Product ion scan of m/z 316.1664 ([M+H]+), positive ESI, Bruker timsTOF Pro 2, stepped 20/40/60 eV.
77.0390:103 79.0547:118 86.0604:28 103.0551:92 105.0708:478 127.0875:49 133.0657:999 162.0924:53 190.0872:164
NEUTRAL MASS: 315.1583
FORMULA: C17H21N3O3
FRAGMENTS: 190.0872 C11H12NO2+; 162.0924 C10H12NO+; 133.0657 C9H9O+; 127.0875 C6H11N2O+; 105.0708 C8H9+; 103.0551 C8H7+; 77.0390 C6H5+
DIAGNOSTIC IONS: 77.0390 = phenyl
SMILES: Cc1cc(C)cc(C(=O)NCC(=O)N(C)c2c(C)noc2C)c1
